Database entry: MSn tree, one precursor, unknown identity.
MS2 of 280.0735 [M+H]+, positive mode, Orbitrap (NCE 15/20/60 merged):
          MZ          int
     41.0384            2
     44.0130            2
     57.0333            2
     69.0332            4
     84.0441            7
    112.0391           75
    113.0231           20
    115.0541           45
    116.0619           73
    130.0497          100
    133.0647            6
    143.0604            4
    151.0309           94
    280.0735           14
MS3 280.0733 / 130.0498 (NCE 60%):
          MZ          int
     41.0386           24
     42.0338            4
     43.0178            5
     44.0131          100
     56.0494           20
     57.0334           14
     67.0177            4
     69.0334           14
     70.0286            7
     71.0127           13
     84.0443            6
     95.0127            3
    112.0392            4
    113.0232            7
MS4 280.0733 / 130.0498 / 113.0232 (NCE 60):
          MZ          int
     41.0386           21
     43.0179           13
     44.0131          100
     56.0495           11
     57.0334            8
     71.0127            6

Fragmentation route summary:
C14H15ClNO3+, minus C9H7Cl gives C5H8NO3+, minus H3N gives C5H5O3+
1. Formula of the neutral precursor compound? C14H14ClNO3
2. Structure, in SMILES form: O=C(O)C1CC1C(=O)NC1CCc2c(Cl)cccc21
